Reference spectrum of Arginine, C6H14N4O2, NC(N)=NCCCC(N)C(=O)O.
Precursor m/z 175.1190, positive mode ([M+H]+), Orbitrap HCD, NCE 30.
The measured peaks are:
Large (>30%): 70.0647, 60.0553. Medium (5-30%): 116.0702, 130.0971, 74.0233, 88.0389. Small (<5%): 72.0804, 112.0866, 175.1187, 158.0921.
